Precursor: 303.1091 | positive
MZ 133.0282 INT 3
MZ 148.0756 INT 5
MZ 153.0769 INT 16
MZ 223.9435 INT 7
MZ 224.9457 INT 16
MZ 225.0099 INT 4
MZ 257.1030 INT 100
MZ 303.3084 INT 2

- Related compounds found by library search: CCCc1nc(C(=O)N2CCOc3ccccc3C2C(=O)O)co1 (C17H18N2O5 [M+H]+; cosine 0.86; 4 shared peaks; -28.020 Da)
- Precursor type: [M+H]+
- Formulas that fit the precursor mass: C14H14N4O4 (+1.1 ppm), C7H20ClN6O3P (-1.6 ppm), C8H20Cl2N6O2 (-2.2 ppm), C16H21Cl2F (+4.6 ppm); 22 CHNOPSFCl formulas within 5 ppm
- Molecular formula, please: C14H14N4O4
- Annotated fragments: 257.1030 C13H13N4O2+, 153.0769 C6H9N4O+, 148.0756 C9H10NO+, 133.0282 C8H5O2+
- Can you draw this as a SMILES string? O=C(O)C1c2ccccc2OCCN1C(=O)Cn1nccn1
- Can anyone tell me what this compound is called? 4-[2-(2H-1,2,3-triazol-2-yl)acetyl]-2,3,4,5-tetrahydro-1,4-benzoxazepine-5-carboxylic acid
- Instrument: Orbitrap ID-X
- Energy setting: 15% (normalized)
